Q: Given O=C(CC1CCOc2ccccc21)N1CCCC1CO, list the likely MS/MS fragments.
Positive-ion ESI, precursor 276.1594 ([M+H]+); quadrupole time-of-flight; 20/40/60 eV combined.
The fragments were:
77.0406	7
79.0560	7
84.0821	18
102.0925	97
103.0550	23
105.0704	48
133.0650	100
276.1616	72
CCS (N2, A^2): 159.6
